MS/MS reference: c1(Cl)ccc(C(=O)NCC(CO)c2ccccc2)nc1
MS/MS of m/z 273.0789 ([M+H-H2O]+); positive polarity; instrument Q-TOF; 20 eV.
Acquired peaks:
```
(91.055 100) C7H7+
(117.071 77) C9H9+
(252.049 7)
```
CCS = 160.4
